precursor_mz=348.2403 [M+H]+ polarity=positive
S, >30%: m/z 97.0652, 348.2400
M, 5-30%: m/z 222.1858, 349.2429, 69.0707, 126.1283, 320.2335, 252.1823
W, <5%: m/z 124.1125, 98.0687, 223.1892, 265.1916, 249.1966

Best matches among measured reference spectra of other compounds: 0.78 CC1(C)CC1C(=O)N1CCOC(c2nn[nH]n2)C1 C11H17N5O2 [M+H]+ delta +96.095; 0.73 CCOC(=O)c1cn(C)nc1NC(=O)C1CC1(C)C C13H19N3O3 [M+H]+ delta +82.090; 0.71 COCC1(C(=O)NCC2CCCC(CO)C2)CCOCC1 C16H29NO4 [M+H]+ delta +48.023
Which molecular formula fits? C18H29N5O2
Ion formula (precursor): C18H30N5O2+
What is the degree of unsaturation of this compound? 7
2D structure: CCC1(C(=O)N2CCC(NC(=O)Cn3ccnn3)CC(C)(C)C2)CC1
Which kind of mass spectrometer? Bruker timsTOF Pro 2
Collision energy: 20/40/60 eV combined
CCS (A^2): 180.1
